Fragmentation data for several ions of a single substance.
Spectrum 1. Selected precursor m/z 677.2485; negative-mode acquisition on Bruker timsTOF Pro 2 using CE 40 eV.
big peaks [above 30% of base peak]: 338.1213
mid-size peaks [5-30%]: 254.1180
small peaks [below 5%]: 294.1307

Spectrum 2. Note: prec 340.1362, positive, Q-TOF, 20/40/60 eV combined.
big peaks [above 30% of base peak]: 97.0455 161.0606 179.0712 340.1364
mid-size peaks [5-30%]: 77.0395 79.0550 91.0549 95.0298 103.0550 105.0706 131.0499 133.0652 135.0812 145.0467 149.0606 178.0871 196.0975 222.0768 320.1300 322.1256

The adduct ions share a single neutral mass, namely 339.1279 from 677.2485 as [2M-H]-, 339.1289 from 340.1362 as [M+H]+.
Formula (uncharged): C17H19F2NO4
Assign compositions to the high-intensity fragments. from the [2M-H]- precursor, 338.1213 C17H18F2NO4-; 254.1180 C16H16NO2-
Suggested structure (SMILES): FC1(F)CC12CC(C(=O)NCCc1ccc(C(=O)O)cc1OC)C2
